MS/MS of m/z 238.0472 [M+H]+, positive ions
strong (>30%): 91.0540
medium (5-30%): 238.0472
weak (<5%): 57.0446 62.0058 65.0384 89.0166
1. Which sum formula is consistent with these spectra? C10H11N3S2
2. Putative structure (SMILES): CNc1nnc(SCc2ccccc2)s1
3. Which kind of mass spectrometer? Orbitrap ID-X
4. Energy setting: NCE 20/30/60 merged
